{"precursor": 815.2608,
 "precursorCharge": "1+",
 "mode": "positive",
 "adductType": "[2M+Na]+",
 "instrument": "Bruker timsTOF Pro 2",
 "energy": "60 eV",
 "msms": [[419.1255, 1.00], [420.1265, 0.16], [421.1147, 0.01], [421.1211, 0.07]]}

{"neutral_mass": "396.1353", "formula": "C21H21ClN4O2"}
